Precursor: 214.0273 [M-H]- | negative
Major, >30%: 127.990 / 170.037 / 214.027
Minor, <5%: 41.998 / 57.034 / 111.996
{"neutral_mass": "215.0349", "candidate_formulas": "C9H10ClNO3 (-1.6 ppm), C4H11Cl2N5O (+2.4 ppm), C5H8F3N3OS (+2.6 ppm), C8H2FN7 (-4.6 ppm); 7 CHNOPSFCl formulas within 5 ppm", "formula": "C9H10ClNO3", "smiles": "CC(C)Oc1ncc(C(=O)O)cc1Cl", "name": "5-Chloro-6-isopropoxynicotinic acid", "instrument": "Orbitrap ID-X", "collision_energy": "stepped or merged NCE 15/20/30/60"}
